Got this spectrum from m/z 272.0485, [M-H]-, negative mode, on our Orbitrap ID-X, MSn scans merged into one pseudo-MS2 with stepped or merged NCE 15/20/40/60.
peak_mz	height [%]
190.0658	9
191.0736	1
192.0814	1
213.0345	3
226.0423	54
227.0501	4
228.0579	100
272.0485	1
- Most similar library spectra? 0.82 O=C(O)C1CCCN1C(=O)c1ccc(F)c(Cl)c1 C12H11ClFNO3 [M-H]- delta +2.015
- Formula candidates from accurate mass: C8H11F4N3OS (-0.4 ppm), C15H12ClNO2 (+0.4 ppm), C10H15ClF3NS (-3.0 ppm), C11H13FNO4P (-3.1 ppm); 15 CHNOPSFCl formulas within 5 ppm
- MolecularFormula: C15H12ClNO2
- Which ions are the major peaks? 228.0579 C14H11ClN-; 227.0501 C14H10ClN-; 226.0423 C14H9ClN-; 190.0658 C14H8N-
- double_bond_equivalents: 10
- What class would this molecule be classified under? Carbazoles
- Elucidated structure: CC(C(=O)O)c1ccc2c(c1)[nH]c1ccc(Cl)cc12
- Common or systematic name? carprofen
